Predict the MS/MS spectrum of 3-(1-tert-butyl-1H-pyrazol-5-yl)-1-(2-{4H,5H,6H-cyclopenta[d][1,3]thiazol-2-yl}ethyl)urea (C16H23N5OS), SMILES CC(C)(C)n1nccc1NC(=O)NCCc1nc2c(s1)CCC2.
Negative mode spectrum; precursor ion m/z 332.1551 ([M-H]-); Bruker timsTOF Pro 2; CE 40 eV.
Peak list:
low abundance (0-5%): 138.0385 [C7H8NS-]
less abundant (5-30%): 138.1043 [C7H12N3-], 181.1092 [C8H13N4O-]
abundant (30-100%): 82.0414 [C3H4N3-]
CCS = 196.3
